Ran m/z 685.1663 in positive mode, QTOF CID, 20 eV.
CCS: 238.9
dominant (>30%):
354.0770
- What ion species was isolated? [2M+Na]+
- Computed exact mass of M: 331.0878
- What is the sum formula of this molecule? C17H17NO4S
- Assign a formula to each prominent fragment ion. 354.0770 C17H17NNaO4S+
